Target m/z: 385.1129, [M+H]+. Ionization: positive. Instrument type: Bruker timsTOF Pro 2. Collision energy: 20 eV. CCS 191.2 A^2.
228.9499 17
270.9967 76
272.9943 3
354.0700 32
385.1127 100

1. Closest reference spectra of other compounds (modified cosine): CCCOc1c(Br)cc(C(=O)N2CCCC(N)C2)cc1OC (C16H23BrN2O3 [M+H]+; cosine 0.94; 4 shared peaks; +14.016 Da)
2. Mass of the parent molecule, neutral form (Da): 384.1049
3. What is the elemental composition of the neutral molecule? C17H25BrN2O3
4. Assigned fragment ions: 354.0700 C16H21BrNO3+, 270.9967 C11H12BrO3+, 228.9499 C8H6BrO3+
5. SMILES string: c1(Br)cc(C(=O)N2CCCC(NC)C2)cc(OC)c1OCCC
6. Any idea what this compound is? 1-(3-bromo-5-methoxy-4-propoxybenzoyl)-N-methylpiperidin-3-amine
